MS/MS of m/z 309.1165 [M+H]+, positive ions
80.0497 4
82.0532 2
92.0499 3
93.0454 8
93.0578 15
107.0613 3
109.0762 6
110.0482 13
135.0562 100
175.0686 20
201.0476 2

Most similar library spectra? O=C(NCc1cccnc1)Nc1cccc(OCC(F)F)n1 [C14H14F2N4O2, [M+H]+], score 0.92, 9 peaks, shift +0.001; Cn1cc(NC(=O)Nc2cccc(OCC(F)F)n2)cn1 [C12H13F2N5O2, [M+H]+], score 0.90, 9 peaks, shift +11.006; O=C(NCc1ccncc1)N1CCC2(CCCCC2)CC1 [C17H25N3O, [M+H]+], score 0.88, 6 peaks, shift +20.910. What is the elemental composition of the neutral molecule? C14H14F2N4O2. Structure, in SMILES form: O=C(NCc1ccncc1)Nc1cccc(OCC(F)F)n1. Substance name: 3-[6-(2,2-difluoroethoxy)pyridin-2-yl]-1-[(pyridin-4-yl)methyl]urea. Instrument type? Bruker timsTOF Pro 2. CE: 40 eV. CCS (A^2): 171.3.
